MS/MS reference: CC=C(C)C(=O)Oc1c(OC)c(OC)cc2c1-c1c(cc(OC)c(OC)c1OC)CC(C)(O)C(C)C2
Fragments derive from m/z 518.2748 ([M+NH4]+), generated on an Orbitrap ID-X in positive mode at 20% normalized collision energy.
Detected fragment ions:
strong (>30%): 401.196 [C23H29O6+] 483.237 [C28H35O7+]
medium (5-30%): 83.049 [C5H7O+] 337.144 [C21H21O4+] 369.170 [C22H25O5+] 370.178
weak (<5%): 427.175 [C24H27O7+] 451.212 [C27H31O6+]
